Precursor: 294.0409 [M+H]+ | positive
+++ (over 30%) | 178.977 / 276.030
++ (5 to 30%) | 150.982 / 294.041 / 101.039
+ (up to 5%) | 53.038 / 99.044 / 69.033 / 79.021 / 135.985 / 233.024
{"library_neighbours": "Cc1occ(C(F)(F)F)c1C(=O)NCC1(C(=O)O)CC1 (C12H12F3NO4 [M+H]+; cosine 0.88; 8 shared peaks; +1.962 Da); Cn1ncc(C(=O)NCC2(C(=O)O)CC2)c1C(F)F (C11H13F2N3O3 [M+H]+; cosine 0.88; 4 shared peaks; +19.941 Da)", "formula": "C11H10F3NO3S", "fragments": "276.030 C11H9F3NO2S+, 178.977 C6H2F3OS+, 150.982 C5H2F3S+, 53.038 C4H5+", "groups": "carboxylic acid, amide, thiophene, trifluoromethyl", "smiles": "c1scc(C(F)(F)F)c1C(=O)NCC1(C(=O)O)CC1", "instrument": "Orbitrap ID-X", "collision_energy": "merged NCE 15/20/60"}
